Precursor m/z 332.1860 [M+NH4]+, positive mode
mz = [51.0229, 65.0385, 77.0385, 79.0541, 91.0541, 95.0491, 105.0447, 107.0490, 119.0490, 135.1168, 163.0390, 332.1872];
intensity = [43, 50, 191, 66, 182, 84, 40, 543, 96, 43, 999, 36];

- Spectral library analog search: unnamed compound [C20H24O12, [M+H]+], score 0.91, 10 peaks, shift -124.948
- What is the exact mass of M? 314.1518
- What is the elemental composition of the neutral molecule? C19H22O4
- Fragment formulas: 163.0390 C9H7O3+, 119.0490 C8H7O+, 95.0491 C6H7O+, 79.0541 C6H7+, 77.0385 C6H5+
- What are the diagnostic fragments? 77.0385 = phenyl
- Biosynthetic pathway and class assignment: Shikimates and Phenylpropanoids; Coumarins; Simple coumarins
- Record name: Anisocoumarin h
- Best-matching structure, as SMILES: CC(C)=CC(O)CC(C)=CCOc1ccc2ccc(=O)oc2c1
- Top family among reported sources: Rutaceae
- Instrument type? Orbitrap ID-X, MSn scans merged into one pseudo-MS2
- Which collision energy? merged NCE 20/30/40/60
